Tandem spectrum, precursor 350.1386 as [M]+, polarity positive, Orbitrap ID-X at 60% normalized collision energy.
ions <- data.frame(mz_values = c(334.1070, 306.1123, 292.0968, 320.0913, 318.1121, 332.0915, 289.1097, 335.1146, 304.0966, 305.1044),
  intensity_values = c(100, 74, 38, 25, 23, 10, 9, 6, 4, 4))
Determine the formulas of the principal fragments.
334.1070 C20H16NO4+, 306.1123 C19H16NO3+, 292.0968 C18H14NO3+
Any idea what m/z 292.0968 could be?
C18H14NO3+
From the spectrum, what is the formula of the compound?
C21H20NO4+
Functional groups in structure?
methoxy; benzene ring; pyridine
Tentative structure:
COc1ccc2c(C)c3[n+](cc2c1OC)CCc1cc2c(cc1-3)OCO2
Exam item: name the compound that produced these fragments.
13-Methylberberine
